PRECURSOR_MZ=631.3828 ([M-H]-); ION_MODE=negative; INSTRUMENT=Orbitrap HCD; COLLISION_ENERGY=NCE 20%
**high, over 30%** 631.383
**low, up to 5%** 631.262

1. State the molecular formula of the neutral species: C36H56O9
